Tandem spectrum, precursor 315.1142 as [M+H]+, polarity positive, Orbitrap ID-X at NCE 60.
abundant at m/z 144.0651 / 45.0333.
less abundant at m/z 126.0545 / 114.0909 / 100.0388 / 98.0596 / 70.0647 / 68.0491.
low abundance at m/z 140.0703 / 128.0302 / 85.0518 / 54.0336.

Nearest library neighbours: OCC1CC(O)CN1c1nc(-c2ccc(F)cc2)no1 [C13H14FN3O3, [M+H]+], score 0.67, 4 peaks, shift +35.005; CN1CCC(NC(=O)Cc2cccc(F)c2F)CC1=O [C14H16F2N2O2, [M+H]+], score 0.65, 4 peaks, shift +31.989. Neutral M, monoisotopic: 314.1078. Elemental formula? C14H16F2N2O4. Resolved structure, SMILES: O=C(CC(C(=O)O)N1CCOCC1)Nc1ccc(F)cc1F. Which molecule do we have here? 4-((2,4-difluorophenyl)amino)-2-morpholino-4-oxobutanoic acid.
